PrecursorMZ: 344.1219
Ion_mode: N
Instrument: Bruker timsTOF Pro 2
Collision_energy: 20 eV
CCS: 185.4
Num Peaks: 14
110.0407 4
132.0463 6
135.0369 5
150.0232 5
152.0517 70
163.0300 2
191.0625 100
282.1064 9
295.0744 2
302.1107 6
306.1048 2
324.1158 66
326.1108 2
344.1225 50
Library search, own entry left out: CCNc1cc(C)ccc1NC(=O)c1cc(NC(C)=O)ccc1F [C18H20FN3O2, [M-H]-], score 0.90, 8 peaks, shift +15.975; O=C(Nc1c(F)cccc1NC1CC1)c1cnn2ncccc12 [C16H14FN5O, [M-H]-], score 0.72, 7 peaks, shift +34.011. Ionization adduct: [M-H]-. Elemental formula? C18H17F2N3O2. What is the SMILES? CC(=O)Nc1ccc(F)c(C(=O)Nc2ccc(F)cc2NC2CC2)c1. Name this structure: N-[2-(cyclopropylamino)-4-fluorophenyl]-5-acetamido-2-fluorobenzamide.
